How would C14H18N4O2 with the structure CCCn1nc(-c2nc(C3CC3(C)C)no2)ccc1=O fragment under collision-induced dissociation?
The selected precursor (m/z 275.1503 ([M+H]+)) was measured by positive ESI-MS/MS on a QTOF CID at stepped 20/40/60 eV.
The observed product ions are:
intense, over 30% | 95.024 [C4H3N2O+] / 123.019 / 165.066 / 207.088 [C9H11N4O2+] / 275.151 [C14H19N4O2+]
moderate, 5 to 30% | 69.009 [C2HN2O+] / 94.065 / 165.041 [C6H5N4O2+]
